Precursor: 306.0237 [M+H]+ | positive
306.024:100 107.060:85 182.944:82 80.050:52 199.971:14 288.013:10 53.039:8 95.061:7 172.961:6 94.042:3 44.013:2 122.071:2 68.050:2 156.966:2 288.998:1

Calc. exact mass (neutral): 305.0164
Predicted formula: C13H12BrN3O
Identify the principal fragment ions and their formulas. 288.013 C13H11BrN3+; 199.971 C7H7BrNO+; 182.944 C7H4BrO+; 107.060 C6H7N2+; 80.050 C5H6N+
Please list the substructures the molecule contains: amide; benzene ring; imidazole; aryl bromide
Enter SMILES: O=C(c1ccc(Br)cc1)N1CCc2nc[nH]c2C1
Instrument: Orbitrap ID-X
CE: stepped or merged NCE 20/30/60
